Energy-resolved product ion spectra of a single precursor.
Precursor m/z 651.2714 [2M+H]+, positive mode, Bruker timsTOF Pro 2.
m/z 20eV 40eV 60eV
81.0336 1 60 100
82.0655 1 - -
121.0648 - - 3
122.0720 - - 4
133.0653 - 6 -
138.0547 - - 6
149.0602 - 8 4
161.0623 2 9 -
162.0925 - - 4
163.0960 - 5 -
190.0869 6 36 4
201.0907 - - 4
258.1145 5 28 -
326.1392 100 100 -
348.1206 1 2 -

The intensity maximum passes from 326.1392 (C19H20NO4+) at low energy to 81.0336 (C5H5O+) at high energy.
FRAGMENTS	326.1392 C19H20NO4+, 258.1145 C15H16NO3+, 190.0869 C11H12NO2+, 81.0336 C5H5O+
FORMULA	C19H19NO4
NAME	N,N-bis[(furan-2-yl)methyl]-2-(4-methylphenoxy)acetamide
SMILES	Cc1ccc(OCC(=O)N(Cc2ccco2)Cc2ccco2)cc1
